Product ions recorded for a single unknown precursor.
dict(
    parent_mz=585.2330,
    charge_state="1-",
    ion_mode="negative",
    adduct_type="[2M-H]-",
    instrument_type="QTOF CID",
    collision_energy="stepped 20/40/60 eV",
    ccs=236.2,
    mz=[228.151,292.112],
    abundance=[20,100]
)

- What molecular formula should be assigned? C14H19N3O2S
- Candidate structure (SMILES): Cc1cc(C#N)ccc1S(=O)(=O)NCC1CCCNC1
